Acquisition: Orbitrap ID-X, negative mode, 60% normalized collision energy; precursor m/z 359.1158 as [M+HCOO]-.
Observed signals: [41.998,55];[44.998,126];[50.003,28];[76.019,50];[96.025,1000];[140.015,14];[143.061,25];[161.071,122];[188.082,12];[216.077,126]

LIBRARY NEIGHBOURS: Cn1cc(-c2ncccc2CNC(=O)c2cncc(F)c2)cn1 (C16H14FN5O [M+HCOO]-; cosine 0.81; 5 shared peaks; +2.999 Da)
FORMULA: C16H15FN4O2
DIAGNOSTIC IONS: 41.998 = cyanate
SMILES: O=C(NCc1cncc(N2CCCC2=O)c1)c1cncc(F)c1
